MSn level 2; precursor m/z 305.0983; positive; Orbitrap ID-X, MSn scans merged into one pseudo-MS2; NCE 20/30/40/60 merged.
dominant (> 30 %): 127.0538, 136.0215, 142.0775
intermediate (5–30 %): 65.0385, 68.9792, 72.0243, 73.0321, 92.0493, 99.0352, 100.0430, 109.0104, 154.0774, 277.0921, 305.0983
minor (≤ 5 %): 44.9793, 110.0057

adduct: [M+H]+
neutral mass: 304.0906
fragments: 154.0774 C7H9FN3+; 142.0775 C6H9FN3+; 92.0493 C6H6N+
formula: C13H13FN6S
groups: thiophene, pyrimidine, aryl fluoride
smiles: CCc1ncnc(NCc2cn(-c3cccs3)nn2)c1F
